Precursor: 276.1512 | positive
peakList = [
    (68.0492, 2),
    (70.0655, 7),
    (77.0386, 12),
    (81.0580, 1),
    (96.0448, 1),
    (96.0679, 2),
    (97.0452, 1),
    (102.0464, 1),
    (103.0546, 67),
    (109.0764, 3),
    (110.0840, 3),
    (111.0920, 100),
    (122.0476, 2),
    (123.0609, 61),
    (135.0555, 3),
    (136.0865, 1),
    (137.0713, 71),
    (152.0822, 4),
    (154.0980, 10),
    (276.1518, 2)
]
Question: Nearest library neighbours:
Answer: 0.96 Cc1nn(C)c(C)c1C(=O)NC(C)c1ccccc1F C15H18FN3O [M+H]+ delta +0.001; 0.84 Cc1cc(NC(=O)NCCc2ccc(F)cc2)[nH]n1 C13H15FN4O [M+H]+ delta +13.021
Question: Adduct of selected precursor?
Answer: [M+H]+
Question: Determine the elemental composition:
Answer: C15H18FN3O
Question: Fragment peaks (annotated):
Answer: 137.0713 C7H9N2O+, 111.0920 C6H11N2+, 103.0546 C8H7+
Question: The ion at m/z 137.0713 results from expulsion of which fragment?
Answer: C8H10FN
Question: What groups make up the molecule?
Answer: amide; benzene ring; pyrazole; aryl fluoride
Question: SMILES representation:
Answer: Cc1nn(C)c(C)c1C(=O)NC(C)c1cccc(F)c1
Question: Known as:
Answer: N-[1-(3-fluorophenyl)ethyl]-1,3,5-trimethyl-1H-pyrazole-4-carboxamide
Question: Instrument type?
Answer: Bruker timsTOF Pro 2
Question: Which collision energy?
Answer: 40 eV
Question: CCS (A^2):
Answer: 170.0
